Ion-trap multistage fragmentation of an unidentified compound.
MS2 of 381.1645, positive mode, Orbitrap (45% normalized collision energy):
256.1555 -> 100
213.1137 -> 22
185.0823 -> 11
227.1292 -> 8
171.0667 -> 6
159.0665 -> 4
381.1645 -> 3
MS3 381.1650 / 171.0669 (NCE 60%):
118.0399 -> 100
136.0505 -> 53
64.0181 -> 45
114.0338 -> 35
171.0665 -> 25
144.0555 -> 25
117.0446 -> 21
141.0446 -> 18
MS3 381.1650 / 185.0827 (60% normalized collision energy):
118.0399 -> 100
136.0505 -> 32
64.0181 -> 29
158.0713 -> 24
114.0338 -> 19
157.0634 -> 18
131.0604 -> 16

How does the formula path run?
C17H20F3N6O+, minus C8H13F3N2O gives C9H7N4+
C17H20F3N6O+, minus C7H11F3N2O gives C10H9N4+
1. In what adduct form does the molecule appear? [M+H]+
2. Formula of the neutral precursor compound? C17H19F3N6O
3. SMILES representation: CCC1CN(C(=O)NCC(F)(F)F)CC1c1cnc2cnc3[nH]ccc3n12
4. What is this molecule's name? Upadacitinib
